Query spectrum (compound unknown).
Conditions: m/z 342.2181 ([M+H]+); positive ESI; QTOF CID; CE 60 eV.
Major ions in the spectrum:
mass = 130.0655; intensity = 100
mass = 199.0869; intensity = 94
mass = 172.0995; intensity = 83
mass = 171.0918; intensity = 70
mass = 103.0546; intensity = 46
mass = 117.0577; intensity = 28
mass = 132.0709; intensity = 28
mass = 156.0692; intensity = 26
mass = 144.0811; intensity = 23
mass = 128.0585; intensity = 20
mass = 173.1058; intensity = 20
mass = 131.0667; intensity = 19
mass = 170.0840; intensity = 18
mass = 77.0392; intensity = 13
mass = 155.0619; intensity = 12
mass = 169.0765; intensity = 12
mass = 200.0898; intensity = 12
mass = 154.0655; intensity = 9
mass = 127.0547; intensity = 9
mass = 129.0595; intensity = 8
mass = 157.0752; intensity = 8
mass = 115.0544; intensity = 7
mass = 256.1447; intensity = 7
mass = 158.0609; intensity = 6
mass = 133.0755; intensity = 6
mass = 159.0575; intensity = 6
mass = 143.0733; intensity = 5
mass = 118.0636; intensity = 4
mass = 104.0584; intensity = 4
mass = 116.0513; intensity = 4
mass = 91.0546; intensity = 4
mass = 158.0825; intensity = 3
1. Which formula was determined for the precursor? C20H28N3O2+
2. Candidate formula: C20H27N3O2
3. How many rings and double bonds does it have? 9
4. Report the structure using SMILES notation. Cc1cc(C)n(-c2ccc(C(=O)NCC3CC(C)OC(C)C3)cc2)n1
